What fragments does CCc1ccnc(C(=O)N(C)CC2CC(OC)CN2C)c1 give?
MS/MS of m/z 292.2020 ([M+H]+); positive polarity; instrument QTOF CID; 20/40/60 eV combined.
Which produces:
{"peakList": {"77.039": 21, "79.055": 30, "80.050": 29, "81.058": 46, "82.066": 36, "94.066": 69, "96.082": 211, "106.066": 82, "128.108": 999, "260.176": 24, "292.202": 913}}
